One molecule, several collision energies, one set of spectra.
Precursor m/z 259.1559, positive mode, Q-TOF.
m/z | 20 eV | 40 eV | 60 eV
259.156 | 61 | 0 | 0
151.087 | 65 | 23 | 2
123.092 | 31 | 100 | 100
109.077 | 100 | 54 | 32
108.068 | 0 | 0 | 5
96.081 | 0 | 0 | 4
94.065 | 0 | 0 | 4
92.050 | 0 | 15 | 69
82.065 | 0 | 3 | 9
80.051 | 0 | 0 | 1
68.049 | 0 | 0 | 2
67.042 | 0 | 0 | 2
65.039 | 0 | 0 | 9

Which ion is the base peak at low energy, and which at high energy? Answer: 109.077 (C6H9N2+) and 123.092 (C7H11N2+), respectively.
Which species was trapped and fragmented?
[M+H]+
What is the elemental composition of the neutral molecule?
C14H18N4O
Putative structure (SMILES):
Cc1ccnc(NC(=O)Cc2c(C)nn(C)c2C)c1
